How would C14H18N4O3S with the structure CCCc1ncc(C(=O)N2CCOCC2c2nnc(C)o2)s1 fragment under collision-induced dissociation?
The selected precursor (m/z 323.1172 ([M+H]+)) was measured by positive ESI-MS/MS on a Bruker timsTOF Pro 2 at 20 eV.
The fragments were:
154.0325	100
323.1174	24
239.0853	20
126.0376	5
238.0655	5
